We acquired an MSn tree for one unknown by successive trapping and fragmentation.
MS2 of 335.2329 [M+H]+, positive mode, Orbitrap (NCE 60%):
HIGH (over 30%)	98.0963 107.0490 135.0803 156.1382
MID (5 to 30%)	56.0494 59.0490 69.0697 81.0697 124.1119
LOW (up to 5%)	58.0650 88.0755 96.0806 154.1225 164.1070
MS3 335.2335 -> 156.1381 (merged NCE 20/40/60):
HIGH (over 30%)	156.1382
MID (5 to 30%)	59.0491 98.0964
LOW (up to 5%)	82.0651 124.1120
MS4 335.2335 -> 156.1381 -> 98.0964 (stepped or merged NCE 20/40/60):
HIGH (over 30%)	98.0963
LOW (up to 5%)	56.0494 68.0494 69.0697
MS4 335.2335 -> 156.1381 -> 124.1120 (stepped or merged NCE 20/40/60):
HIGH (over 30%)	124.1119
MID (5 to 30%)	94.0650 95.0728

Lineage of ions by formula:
C19H31N2O3+ -(C10H13NO2)-> C9H18NO+ -(C3H6O)-> C6H12N+
C19H31N2O3+ -(C10H13NO2)-> C9H18NO+ -(CH4O)-> C8H14N+
From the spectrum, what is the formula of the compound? C19H30N2O3
What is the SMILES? CCOc1ccc(CC(=O)NCC2CCN(CCOC)CC2)cc1
